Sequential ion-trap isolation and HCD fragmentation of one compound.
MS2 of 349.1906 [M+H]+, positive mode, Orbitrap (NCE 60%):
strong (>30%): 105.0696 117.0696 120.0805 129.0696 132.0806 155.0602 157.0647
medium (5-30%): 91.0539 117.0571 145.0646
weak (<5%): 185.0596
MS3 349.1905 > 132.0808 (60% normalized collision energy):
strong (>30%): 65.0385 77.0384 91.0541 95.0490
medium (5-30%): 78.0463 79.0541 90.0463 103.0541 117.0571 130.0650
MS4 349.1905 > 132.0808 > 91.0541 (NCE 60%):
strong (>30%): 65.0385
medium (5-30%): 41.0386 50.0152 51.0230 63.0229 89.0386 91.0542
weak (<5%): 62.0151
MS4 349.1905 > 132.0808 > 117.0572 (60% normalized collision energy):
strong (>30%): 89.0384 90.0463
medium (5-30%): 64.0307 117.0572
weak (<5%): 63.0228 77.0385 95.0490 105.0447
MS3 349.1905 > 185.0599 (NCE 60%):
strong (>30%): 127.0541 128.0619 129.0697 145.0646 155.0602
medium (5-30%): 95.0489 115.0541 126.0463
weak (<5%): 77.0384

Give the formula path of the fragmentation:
C22H25N2O2+ -(C13H15NO2)-> C9H10N+ -(C2H3N)-> C7H7+
C22H25N2O2+ -(C13H15NO2)-> C9H10N+ -(CH3)-> C8H7N+
C22H25N2O2+ -(C10H16N2)-> C12H9O2+
{"formula": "C22H24N2O2", "smiles": "CN(C)C(CNC(=O)COc1ccc2ccccc2c1)c1ccccc1"}
